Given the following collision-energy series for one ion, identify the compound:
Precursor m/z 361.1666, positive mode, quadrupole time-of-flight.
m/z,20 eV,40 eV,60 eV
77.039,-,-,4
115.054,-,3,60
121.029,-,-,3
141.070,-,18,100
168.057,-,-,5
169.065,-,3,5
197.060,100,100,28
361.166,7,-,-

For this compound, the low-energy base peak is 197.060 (C13H9O2+) and the high-energy base peak is 141.070 (C11H9+).
Note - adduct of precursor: [M+H]+. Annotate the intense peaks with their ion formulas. 197.060 C13H9O2+, 141.070 C11H9+. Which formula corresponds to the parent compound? C21H20N4O2. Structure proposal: O=C(c1ccc(Oc2ccccc2)cc1)N1CCN(c2ncccn2)CC1.
